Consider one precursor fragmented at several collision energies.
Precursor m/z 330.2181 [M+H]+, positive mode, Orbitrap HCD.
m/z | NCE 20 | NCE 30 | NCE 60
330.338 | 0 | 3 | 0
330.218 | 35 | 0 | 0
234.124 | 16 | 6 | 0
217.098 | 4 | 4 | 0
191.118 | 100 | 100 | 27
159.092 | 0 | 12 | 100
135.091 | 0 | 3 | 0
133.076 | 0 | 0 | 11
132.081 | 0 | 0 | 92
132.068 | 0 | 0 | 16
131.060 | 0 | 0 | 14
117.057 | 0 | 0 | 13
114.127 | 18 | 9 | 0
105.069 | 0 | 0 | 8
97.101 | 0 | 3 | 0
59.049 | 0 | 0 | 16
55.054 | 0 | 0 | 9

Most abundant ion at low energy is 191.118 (C11H15N2O+); at high energy it is 159.092 (C10H11N2+).
{"fragments": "234.124 C12H16N3O2+, 191.118 C11H15N2O+, 159.092 C10H11N2+, 133.076 C8H9N2+, 132.081 C9H10N+, 132.068 C8H8N2+, 131.060 C8H7N2+, 117.057 C8H7N+", "formula": "C19H27N3O2", "smiles": "COCCn1cc(NC(=O)NC2CCCCC2C)c2ccccc21"}
